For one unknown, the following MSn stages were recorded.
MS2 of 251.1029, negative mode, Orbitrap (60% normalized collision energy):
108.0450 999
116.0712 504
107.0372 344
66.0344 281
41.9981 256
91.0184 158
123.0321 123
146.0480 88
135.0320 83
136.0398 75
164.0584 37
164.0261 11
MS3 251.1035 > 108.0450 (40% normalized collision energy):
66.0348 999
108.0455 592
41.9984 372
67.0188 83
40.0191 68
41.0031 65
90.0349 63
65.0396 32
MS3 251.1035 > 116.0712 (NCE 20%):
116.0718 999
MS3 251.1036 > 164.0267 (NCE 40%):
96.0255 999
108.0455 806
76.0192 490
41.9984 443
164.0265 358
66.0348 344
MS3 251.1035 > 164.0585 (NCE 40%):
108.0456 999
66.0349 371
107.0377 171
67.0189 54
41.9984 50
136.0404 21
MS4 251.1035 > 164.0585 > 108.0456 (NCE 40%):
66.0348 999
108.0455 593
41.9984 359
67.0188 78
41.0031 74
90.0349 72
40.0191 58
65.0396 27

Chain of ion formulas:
C12H15N2O4- -(C6H9NO3)-> C6H6NO-
C12H15N2O4- -(C7H5NO2)-> C5H10NO2-
C12H15N2O4- -(C4H7O2)-> C8H8N2O2- -(C2H2NO)-> C6H6NO-
In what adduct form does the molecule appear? [M-H]-
Empirical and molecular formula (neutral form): C12H16N2O4
Molecular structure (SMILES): CCCN(CC(=O)O)C(=O)c1ccc(C)[nH]c1=O
Chemical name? 2-[1-(6-methyl-2-oxo-1,2-dihydropyridin-3-yl)-N-propylformamido]acetic acid
